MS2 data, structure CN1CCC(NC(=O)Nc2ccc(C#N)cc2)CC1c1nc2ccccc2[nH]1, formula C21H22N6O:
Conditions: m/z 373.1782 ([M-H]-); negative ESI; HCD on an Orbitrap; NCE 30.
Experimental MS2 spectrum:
large (>30%): 229.145 [C13H17N4-] | medium (5-30%): 117.045 [C7H5N2-] | small (<5%): 255.124 [C14H15N4O-] / 41.998 [CNO-]
